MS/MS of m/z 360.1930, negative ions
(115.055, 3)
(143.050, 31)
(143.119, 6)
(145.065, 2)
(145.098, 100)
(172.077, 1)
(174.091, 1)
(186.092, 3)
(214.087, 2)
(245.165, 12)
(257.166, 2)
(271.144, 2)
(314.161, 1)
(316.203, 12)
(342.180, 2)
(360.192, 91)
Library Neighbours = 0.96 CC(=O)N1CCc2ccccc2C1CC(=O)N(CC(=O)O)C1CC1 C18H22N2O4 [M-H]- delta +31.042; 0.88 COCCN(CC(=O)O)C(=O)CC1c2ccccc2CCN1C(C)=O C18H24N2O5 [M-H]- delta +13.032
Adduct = [M-H]-
Candidate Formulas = C19H27N3O4 (+0.3 ppm), C19H33ClFNS (-1.0 ppm), C12H24F5N7 (-2.9 ppm), C17H32NO5P (-4.2 ppm); 36 CHNOPSFCl formulas within 10 ppm
Formula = C19H27N3O4
Precursor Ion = C19H26N3O4-
Neutral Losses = CO2 (carbon dioxide) to 316.203
Smiles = CC(=O)N1CCc2ccccc2C1CC(=O)N(CCN(C)C)CC(=O)O
Instrument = Bruker timsTOF Pro 2
Collision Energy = 20/40/60 eV combined
Ccs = 190.0
